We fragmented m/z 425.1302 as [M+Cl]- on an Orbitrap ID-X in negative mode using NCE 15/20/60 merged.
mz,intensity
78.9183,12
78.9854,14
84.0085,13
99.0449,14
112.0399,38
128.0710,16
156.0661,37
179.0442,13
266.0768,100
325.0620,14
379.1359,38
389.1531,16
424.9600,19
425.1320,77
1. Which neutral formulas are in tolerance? C21H19FN6O (+0.9 ppm), C16H29ClF2O6 (-3.3 ppm), C19H24FN4O2P (-3.3 ppm), C13H32ClN4O3PS (-3.4 ppm), C12H26Cl2F2N8 (-4.5 ppm); 62 CHNOPSFCl formulas within 5 ppm
2. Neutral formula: C21H19FN6O
3. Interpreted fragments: 389.1531 C21H18FN6O-
4. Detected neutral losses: ClH (hydrogen chloride) to 389.1531
5. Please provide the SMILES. O=C(CCNc1c(-c2ccc(F)cc2)nc2cnccn12)NCc1ccccn1
6. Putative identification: 3-{[2-(4-FLUOROPHENYL)IMIDAZO[1,2-A]PYRAZIN-3-YL]AMINO}-N-[(PYRIDIN-2-YL)METHYL]PROPANAMIDE
